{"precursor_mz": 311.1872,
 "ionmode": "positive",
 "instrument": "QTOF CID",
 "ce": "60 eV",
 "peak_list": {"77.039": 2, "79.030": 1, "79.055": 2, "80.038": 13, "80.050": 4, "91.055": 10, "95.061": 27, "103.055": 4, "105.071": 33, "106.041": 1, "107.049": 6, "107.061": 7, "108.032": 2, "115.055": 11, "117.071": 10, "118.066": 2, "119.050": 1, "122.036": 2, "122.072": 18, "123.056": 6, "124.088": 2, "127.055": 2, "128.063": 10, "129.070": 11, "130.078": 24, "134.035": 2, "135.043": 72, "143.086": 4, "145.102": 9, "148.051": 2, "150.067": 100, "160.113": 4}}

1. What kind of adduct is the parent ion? [M+H]+
2. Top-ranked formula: C18H22N4O
3. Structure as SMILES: CCc1ncc(NC(=O)N2CCCC2c2cccc(C)c2)cn1
